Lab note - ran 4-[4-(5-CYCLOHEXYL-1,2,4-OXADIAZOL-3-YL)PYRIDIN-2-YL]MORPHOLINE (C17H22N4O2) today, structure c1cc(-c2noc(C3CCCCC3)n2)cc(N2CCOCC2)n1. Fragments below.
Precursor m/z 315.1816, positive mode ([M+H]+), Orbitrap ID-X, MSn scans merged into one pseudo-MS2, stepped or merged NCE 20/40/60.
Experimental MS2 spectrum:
strong (>30%): 146.0712 162.0661 206.0925 271.1555
medium (5-30%): 64.0181 76.0181 82.0287 91.0290 103.0290 119.0603 121.0395 137.0345 144.0556 160.0505 161.0822 178.0976 315.1817
weak (<5%): 120.0556 136.0505 174.0662
